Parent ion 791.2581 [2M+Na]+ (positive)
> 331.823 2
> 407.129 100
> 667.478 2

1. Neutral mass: 384.1353
2. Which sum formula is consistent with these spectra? C20H21ClN4O2
3. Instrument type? Bruker timsTOF Pro 2
4. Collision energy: 40 eV
5. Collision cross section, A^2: 279.8
